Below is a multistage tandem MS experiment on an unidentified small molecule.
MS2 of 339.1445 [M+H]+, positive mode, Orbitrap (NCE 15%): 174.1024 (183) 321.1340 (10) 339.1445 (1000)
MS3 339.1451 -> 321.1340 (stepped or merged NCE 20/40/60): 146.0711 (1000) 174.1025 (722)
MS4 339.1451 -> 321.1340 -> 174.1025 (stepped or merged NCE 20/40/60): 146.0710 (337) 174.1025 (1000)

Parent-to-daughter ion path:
C18H19N4O3+ -(H2O)-> C18H17N4O2+ -(C8H5NO2)-> C10H12N3+
1. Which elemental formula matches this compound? C18H18N4O3
2. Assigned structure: CCn1c(CCNC(=O)c2ccc3c(c2)OCO3)nc2cccnc21
3. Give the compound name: N-(2-{3-ETHYL-3H-IMIDAZO[4,5-B]PYRIDIN-2-YL}ETHYL)-2H-1,3-BENZODIOXOLE-5-CARBOXAMIDE
